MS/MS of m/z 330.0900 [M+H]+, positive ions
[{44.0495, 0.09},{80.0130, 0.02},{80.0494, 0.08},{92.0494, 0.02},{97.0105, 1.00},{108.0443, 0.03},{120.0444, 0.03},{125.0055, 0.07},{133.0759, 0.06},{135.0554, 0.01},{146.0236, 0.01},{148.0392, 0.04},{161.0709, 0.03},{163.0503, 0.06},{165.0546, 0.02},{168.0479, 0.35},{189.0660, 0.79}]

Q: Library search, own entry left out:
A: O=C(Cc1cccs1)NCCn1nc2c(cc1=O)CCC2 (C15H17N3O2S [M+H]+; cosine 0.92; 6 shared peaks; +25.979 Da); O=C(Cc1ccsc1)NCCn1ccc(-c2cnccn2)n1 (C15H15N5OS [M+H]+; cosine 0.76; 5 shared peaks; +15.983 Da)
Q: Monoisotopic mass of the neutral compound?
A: 329.0834
Q: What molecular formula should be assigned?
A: C16H15N3O3S
Q: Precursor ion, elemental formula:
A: C16H16N3O3S+
Q: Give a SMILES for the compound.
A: O=C(Cc1cccs1)NCCn1nc(-c2ccco2)ccc1=O
Q: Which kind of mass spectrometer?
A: Orbitrap ID-X
Q: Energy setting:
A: 60% (normalized)
